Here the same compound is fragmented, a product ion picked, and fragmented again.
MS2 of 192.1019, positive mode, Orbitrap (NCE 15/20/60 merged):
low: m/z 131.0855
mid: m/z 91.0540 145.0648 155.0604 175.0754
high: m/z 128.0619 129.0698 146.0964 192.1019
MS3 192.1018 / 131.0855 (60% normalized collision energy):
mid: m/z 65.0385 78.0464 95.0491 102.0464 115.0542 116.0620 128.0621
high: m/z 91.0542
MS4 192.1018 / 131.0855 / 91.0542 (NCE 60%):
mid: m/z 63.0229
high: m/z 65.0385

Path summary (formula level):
C11H14NO2+, minus CH3NO2 gives C10H11+, minus C3H4 gives C7H7+
ADDUCT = [M+H]+
FORMULA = C11H13NO2
SMILES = c12ccccc1CC(N)(C(=O)O)CC2
NAME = 2-Aminotetralin-2-carboxylic acid
